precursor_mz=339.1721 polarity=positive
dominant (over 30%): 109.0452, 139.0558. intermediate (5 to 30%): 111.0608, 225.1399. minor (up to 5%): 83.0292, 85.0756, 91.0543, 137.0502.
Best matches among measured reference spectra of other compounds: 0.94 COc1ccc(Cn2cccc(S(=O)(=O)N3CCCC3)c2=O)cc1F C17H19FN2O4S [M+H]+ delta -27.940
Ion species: [M+H]+
Calculate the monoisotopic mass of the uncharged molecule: 338.1642
Which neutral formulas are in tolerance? C17H23FN2O4 (+1.9 ppm), C15H28F2N2S2 (-4.1 ppm), C15H31ClN2S2 (+9.2 ppm), C13H19FN8O2 (+9.8 ppm); 44 CHNOPSFCl formulas within 10 ppm
Formula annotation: C17H23FN2O4
Assign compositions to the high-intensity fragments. 225.1399 C12H18FN2O+, 139.0558 C8H8FO+, 111.0608 C7H8F+, 109.0452 C7H6F+, 83.0292 C5H4F+
Structure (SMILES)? CCC(C(=O)O)C(=O)N1CCN(Cc2cc(F)ccc2OC)CC1
Instrument: Bruker timsTOF Pro 2
Energy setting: 40 eV
Collision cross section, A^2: 178.0
